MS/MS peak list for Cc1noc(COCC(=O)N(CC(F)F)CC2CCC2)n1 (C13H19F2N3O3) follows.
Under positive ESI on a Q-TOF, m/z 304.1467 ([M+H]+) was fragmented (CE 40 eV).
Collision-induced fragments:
major (>30%): m/z 97.040 127.051
moderate (5-30%): m/z 69.045 94.046
minor (<5%): m/z 67.042 69.070 74.040 82.046 115.051 122.042
CCS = 166.6
